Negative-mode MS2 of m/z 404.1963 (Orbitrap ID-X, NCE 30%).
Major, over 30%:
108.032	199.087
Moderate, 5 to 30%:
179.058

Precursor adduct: [M-H]-
MONOISOTOPIC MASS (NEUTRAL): 405.2052
Which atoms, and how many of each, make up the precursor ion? C24H26N3O3-
Product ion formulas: 199.087 C12H11N2O-, 108.032 C5H4N2O-
Which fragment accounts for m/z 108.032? C5H4N2O-
Assign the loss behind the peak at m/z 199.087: C12H15NO2
Give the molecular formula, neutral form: C24H27N3O3
Rings/DBs: 13
Q: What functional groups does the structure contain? urea; benzene ring; pyridine
What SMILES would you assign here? CC(C)(COCc1ccccc1)NC(=O)Nc1ccc(=O)n(Cc2ccccc2)c1
